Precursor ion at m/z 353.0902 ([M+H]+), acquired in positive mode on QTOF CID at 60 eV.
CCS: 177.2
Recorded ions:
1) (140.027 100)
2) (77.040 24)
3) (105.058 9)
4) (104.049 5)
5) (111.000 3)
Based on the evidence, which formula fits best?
C16H17ClN2O5
SMILES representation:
O=C(O)C1CN(C(=O)C2CC(=O)N(c3ccccc3Cl)C2)CCO1
Putative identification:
4-[1-(2-chlorophenyl)-5-oxopyrrolidine-3-carbonyl]morpholine-2-carboxylic acid
